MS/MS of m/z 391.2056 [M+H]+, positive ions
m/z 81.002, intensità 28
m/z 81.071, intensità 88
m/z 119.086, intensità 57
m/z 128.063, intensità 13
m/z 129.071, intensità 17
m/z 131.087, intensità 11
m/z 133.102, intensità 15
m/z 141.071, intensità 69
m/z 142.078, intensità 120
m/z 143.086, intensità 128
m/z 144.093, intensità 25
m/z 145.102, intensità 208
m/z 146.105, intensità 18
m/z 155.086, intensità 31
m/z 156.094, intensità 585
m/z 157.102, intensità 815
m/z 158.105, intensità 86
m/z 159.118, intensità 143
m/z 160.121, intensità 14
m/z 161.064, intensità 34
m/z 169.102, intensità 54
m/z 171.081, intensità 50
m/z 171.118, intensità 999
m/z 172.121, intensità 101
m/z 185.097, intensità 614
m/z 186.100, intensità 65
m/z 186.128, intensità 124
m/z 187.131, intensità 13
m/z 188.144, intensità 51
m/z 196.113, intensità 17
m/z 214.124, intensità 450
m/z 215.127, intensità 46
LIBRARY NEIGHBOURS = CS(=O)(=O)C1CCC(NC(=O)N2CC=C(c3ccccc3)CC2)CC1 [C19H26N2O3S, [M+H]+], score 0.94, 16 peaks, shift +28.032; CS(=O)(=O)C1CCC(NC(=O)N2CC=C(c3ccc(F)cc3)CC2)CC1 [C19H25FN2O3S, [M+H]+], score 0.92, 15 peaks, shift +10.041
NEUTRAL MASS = 390.1977
CANDIDATE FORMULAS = C21H30N2O3S (+1.6 ppm), C22H23FN6 (+3.8 ppm), C18H28F2N2O5 (+4.3 ppm); 80 CHNOPSFCl formulas within 10 ppm
FORMULA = C21H30N2O3S
SMILES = Cc1cc(C)cc(C2=CCN(C(=O)NC3CCC(S(C)(=O)=O)CC3)CC2)c1
INSTRUMENT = Bruker timsTOF Pro 2
COLLISION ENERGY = 40 eV
CCS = 207.0
